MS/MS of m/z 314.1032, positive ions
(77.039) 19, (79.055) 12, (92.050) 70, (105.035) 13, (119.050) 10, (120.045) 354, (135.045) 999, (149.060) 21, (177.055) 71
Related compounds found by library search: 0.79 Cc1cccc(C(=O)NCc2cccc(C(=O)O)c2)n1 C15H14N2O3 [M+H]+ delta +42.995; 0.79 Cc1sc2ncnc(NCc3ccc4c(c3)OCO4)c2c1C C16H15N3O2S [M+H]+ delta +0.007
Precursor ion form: [M+H]+
Molecular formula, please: C17H15NO5
Structure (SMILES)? O=C(CCc1ccc2c(c1)OCO2)Nc1ccccc1C(=O)O
Which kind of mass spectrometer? Bruker timsTOF Pro 2
Collision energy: 40 eV
Collision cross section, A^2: 173.2
